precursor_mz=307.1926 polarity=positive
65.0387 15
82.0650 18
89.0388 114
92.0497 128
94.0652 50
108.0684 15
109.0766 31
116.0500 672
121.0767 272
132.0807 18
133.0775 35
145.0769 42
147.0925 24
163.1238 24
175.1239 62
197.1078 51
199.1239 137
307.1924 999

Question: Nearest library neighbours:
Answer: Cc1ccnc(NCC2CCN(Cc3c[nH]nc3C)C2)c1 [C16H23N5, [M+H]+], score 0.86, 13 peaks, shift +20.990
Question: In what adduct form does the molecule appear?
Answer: [M+H]+
Question: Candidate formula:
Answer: C19H22N4
Question: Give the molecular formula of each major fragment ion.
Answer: 199.1239 C13H15N2+; 121.0767 C7H9N2+; 116.0500 C8H6N+; 92.0497 C6H6N+; 89.0388 C7H5+
Question: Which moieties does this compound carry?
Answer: tertiary amine, nitrile, benzene ring, pyridine, pyrrolidine
Question: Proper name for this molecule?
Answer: 3-[(3-{[(6-methylpyridin-2-yl)amino]methyl}pyrrolidin-1-yl)methyl]benzonitrile
Question: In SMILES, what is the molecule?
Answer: Cc1cccc(NCC2CCN(Cc3cccc(C#N)c3)C2)n1
Question: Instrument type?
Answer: Bruker timsTOF Pro 2
Question: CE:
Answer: 20/40/60 eV combined
Question: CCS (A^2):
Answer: 170.8
